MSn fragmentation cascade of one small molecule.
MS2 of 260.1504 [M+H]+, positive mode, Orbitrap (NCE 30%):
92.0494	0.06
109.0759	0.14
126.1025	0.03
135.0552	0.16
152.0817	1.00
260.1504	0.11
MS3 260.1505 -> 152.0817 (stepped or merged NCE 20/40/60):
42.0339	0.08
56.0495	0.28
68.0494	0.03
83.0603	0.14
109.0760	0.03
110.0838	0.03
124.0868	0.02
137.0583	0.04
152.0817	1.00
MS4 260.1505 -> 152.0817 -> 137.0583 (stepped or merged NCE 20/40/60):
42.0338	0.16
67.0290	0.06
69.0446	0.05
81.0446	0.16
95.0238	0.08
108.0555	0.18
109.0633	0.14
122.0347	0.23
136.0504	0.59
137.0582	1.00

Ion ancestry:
C13H18N5O+ -(C6H8N2)-> C7H10N3O+ -(CH3)-> C6H7N3O+
Q: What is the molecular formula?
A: C13H17N5O
Q: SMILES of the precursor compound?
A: Cc1nn(C)c(C)c1NC(=O)NCc1cccnc1
